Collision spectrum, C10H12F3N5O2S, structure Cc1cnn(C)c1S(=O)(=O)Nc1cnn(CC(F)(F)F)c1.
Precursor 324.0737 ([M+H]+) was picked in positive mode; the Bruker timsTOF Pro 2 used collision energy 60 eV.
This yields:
# mass intensity ion
110.021 100
83.011 43 C2H2F3+
97.076 16 C5H9N2+
138.040 3
121.077 2
95.061 2
CCS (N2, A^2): 162.7
